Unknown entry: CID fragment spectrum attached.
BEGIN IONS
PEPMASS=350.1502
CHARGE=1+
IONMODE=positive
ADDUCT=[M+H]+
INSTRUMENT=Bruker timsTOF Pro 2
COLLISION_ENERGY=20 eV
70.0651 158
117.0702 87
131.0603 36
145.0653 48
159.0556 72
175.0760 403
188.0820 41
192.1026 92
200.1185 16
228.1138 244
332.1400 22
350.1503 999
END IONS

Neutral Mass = 349.1426
Precursor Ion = C20H20N3O3+
Fragments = 228.1138 C13H14N3O+; 175.0760 C11H11O2+; 70.0651 C4H8N+
Diagnostic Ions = 70.0651 = pyrrolinium (proline/pyrrolidine immonium)
Formula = C20H19N3O3
Rdbe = 13
Groups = amide, benzene ring, pyrrolidine, pyrazole
Smiles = O=C(Cc1n[nH]c2ccccc12)N1CCCC1c1ccc2c(c1)OCO2
